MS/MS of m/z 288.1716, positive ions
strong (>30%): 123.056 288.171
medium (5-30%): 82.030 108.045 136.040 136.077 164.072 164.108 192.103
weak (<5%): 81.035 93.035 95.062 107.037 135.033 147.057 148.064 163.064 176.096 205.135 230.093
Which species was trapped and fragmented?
[M+H]+
Which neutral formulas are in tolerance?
C13H22FN3O3 (-0.7 ppm), C7H23FN7O2P (+2.9 ppm), C16H21N3O2 (+3.3 ppm), C9H18FN9O (+8.7 ppm), C11H19F2N7 (-9.3 ppm); 15 CHNOPSFCl formulas within 10 ppm
Which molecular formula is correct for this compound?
C16H21N3O2
Formula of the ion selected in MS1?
C16H22N3O2+
Propose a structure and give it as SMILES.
CCOc1ccc(N(CC)C(=O)c2cn(C)nc2C)cc1
Known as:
N-(4-ethoxyphenyl)-N-ethyl-1,3-dimethyl-1H-pyrazole-4-carboxamide
Instrument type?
Bruker timsTOF Pro 2
CE:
20/40/60 eV combined
CCS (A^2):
172.1
